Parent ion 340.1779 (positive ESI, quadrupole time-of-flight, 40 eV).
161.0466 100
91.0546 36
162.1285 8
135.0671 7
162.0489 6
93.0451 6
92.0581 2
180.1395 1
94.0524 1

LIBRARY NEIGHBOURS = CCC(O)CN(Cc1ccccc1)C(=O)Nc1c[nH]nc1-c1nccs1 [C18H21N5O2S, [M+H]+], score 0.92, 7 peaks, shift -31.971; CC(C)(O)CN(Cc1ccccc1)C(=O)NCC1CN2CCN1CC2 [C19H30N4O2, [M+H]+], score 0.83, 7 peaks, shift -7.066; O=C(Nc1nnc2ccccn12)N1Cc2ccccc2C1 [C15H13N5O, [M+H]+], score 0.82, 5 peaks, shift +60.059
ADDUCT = [M+H]+
NEUTRAL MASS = 339.1695
FORMULA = C18H21N5O2
FRAGMENTS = 162.1285 C11H16N+; 161.0466 C7H5N4O+; 135.0671 C6H7N4+; 91.0546 C7H7+
SMILES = CC(C)(O)CN(Cc1ccccc1)C(=O)Nc1nnc2ccccn12
NAME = 1-benzyl-1-(2-hydroxy-2-methylpropyl)-3-{[1,2,4]triazolo[4,3-a]pyridin-3-yl}urea
